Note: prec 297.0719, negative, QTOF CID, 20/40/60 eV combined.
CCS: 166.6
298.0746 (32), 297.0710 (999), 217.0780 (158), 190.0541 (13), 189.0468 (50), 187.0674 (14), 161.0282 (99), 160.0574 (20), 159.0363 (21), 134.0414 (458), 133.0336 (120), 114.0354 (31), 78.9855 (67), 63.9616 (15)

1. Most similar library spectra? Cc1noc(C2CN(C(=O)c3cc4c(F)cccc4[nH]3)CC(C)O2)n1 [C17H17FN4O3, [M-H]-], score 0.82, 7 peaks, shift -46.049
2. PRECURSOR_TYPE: [M-H]-
3. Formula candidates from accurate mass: C13H15FN2O3S (+1.5 ppm), C15H16ClFO3 (+6.6 ppm), C14H16FO4P (+7.2 ppm), C10H17Cl2FN4O (+9.5 ppm), C10H19FN2O3S2 (-9.9 ppm); 52 CHNOPSFCl formulas within 10 ppm
4. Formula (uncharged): C13H15FN2O3S
5. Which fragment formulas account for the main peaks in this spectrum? 217.0780 C12H10FN2O-, 189.0468 C10H6FN2O-, 134.0414 C8H5FN-, 114.0354 C8H4N-, 78.9855 CH3O2S-
6. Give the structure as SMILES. CS(=O)(=O)CCCNC(=O)c1c[nH]c2ccc(F)cc12
